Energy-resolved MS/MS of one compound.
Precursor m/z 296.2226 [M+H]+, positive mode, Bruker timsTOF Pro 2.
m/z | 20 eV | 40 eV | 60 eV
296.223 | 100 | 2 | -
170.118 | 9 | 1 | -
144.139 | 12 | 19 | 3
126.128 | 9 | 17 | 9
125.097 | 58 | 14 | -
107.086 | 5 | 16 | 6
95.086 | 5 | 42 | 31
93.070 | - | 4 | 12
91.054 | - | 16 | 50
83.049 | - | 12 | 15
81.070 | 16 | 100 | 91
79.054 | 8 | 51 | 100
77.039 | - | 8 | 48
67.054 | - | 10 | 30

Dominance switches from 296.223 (C17H30NO3+) to 79.054 (C6H7+) across the collision energy range.
Question: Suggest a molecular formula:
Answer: C17H29NO3
Question: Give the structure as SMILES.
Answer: CCC1(CO)CCCN(C(=O)C2(C3CC3)CCOCC2)C1
